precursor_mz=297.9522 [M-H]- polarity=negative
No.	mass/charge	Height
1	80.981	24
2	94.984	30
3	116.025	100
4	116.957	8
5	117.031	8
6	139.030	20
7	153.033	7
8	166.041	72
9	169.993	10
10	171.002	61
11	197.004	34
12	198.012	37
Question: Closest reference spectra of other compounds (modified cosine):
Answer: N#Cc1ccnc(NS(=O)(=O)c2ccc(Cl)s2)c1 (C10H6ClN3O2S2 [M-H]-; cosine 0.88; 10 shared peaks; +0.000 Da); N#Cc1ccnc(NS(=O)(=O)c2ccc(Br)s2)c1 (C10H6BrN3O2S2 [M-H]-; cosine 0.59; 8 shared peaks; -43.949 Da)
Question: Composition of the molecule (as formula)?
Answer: C10H6ClN3O2S2
Question: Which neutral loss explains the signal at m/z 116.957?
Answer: C6H3N3O2S
Question: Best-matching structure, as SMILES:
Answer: N#Cc1cccnc1NS(=O)(=O)c1ccc(Cl)s1
Question: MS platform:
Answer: Bruker timsTOF Pro 2
Question: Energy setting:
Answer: 40 eV
Question: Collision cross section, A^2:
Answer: 159.3
